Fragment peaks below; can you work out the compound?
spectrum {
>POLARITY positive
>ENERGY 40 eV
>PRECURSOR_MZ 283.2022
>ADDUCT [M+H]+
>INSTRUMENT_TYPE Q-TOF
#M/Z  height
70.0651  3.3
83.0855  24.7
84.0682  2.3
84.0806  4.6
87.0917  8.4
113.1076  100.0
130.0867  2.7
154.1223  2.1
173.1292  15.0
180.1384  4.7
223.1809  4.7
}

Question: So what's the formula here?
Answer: C15H26N2O3
Question: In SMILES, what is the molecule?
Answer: C1CN(C(C)CC(=O)O)CCN1C(=O)CC1CCCC1
